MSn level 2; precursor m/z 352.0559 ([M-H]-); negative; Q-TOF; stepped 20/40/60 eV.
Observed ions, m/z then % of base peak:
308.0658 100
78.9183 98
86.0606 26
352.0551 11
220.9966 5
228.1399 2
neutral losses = CO2 (carbon dioxide) to 308.0658
formula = C16H20BrNO3
name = 2-({2-bromo-6,7,8,9-tetrahydro-5H-benzo[7]annulen-5-yl}carbamoyl)-2,2-dimethylacetic acid
smiles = CC(C)(C(=O)O)C(=O)NC1CCCCc2cc(Br)ccc21
